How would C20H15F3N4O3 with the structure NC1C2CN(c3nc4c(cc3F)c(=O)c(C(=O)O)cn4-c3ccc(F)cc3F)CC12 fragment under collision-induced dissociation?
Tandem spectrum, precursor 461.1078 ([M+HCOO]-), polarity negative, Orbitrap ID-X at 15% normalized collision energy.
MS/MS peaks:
tall (> 30 %)	44.998 [CHO2-]
medium (5–30 %)	415.103 [C20H14F3N4O3-]
short (≤ 5 %)	351.108 369.117 [C19H15F2N4O2-] 371.114 [C19H14F3N4O-]
